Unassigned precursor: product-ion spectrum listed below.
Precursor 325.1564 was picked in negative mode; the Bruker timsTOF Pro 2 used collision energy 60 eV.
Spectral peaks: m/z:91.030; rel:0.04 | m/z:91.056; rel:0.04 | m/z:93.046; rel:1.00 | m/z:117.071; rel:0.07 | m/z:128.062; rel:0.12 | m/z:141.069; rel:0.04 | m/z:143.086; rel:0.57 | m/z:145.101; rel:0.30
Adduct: [M-H]-
Formula: C19H22N2O3
Smiles: O=C(O)c1ccc(N2CCC(Cc3ccccc3CO)CC2)nc1
